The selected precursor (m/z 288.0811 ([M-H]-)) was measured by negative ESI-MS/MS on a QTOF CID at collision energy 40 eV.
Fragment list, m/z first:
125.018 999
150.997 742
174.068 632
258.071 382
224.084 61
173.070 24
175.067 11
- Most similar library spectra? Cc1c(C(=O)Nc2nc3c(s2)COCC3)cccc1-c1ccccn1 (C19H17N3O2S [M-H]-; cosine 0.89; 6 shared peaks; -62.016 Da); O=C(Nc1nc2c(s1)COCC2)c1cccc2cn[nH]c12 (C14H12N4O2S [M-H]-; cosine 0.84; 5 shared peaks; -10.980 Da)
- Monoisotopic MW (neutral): 289.0885
- Which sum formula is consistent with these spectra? C14H15N3O2S
- Note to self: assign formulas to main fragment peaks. 258.071 C13H12N3OS-, 150.997 C6H3N2OS-, 125.018 C5H5N2S-
- What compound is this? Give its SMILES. CCc1cnccc1C(=O)Nc1nc2c(s1)COCC2
- What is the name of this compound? 3-ethyl-N-{4H,6H,7H-pyrano[4,3-d][1,3]thiazol-2-yl}pyridine-4-carboxamide
